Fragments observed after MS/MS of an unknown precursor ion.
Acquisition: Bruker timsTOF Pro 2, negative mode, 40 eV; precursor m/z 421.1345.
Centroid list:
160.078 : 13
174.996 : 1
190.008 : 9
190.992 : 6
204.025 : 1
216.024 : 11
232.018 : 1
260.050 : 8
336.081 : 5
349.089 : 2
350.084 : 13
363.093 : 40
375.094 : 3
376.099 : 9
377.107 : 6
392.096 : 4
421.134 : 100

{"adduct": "[M-H]-", "formula": "C22H22N4O3S", "smiles": "O=C(Nc1ccc2nc(N3CCOCC3)sc2c1)c1cccc(N2CCCC2=O)c1", "name": "N-[2-(morpholin-4-yl)-1,3-benzothiazol-6-yl]-3-(2-oxopyrrolidin-1-yl)benzamide"}
